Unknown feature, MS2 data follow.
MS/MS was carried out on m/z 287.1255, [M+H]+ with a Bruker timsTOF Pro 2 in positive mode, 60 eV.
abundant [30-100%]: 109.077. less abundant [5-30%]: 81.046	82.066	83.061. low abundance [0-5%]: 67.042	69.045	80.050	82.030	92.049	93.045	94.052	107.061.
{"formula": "C13H14N6O2", "smiles": "COc1cnc(-c2noc(C(C)c3cnn(C)c3)n2)cn1"}
